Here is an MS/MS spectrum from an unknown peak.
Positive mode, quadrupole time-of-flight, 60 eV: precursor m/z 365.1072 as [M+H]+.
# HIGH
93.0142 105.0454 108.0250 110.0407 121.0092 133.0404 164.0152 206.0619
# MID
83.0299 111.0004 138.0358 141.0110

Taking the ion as [M+H]+, the neutral mass is 365.1072 - 1.0073 = 364.0999 Da.
Elemental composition C18H18ClFN2O3 (+2.5 ppm, RDBE 10), picked from 133 formulas within 10 ppm.
My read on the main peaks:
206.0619 C11H9FNO2+, loss of C7H10ClNO
164.0152 C8H3FNO2+, loss of C10H16ClNO
121.0092 C7H2FO+, loss of C11H17ClN2O2
110.0407 C6H5FN+, loss of C12H14ClNO3
108.0250 C6H3FN+, loss of C12H16ClNO3
These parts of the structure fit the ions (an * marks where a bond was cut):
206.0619 *OC(C(=O)Nc1ccc(F)c(*)c1)C(C)C
164.0152 *C(=O)Nc1ccc(F)c(C(*)=O)c1
121.0092 *C(=O)c1cc(*)ccc1F
110.0407 *Nc1ccc(F)c(*)c1
Structure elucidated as CC(C)C(Oc1ccc(Cl)cc1)C(=O)Nc1ccc(F)c(C(N)=O)c1; its formula is C18H18ClFN2O3.
